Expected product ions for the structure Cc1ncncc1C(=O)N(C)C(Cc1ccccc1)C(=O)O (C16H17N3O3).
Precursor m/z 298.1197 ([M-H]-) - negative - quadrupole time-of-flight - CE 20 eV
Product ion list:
#m/z	relative abundance	ion
93.0461	0.15	C5H5N2-
119.0616	0.03
147.0455	0.08	C9H7O2-
150.0673	0.50	C7H8N3O-
162.0676	0.09	C8H8N3O-
163.0750	0.05	C10H11O2-
195.0934	0.03
197.1089	0.70
238.0990	0.02	C14H12N3O-
252.1142	0.02	C15H14N3O-
254.1300	1.00	C15H16N3O-
298.1203	0.21	C16H16N3O3-
